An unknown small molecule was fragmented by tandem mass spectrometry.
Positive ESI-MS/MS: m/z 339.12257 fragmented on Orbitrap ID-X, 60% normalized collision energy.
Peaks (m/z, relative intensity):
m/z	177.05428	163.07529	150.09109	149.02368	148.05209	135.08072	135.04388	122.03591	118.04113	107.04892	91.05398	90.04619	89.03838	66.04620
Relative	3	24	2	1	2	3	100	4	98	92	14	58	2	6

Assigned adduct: [M+H]+. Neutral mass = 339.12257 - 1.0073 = 338.1153 Da.
Considering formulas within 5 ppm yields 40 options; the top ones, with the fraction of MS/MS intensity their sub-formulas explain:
C20H18O5 -0.4 ppm, 100%
C15H19ClN4O3 +2.1 ppm, 100%
C17H19FO6 -3.8 ppm, 100%
Equal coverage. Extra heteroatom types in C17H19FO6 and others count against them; C20H18O5 stands (-0.4 ppm, RDBE 12).
Main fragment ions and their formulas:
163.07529 C10H11O2+, loss of C10H8O3
135.04388 C8H7O2+, loss of C12H12O3
122.03591 C7H6O2+, loss of C13H13O3
118.04113 C8H6O+, loss of C12H13O4
107.04892 C7H7O+, loss of C13H12O4
91.05398 C7H7+, loss of C13H12O5; benzyl/tropylium
90.04619 C7H6+, loss of C13H13O5
Output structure O(Cc1ccc(C(=O)OCC)cc1)c1ccc2c(C)cc(=O)oc2c1, formula C20H18O5.
